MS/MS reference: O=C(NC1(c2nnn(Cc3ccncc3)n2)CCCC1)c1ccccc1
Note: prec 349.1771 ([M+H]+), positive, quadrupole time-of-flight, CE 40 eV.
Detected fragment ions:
strong (>30%): 105.0342 [C7H5O+]
medium (5-30%): 93.0575 [C6H7N+] 77.0387 [C6H5+] 80.0496 [C5H6N+] 92.0498 [C6H6N+] 104.0500 [C7H6N+] 144.0813 [C10H10N+] 200.1080 130.0656 [C9H8N+] 172.0756 [C11H10NO+] 106.0658 [C7H8N+] 79.0546 [C6H7+] 122.0610 [C7H8NO+]
weak (<5%): 94.0652 [C6H8N+] 172.1127 [C12H14N+]
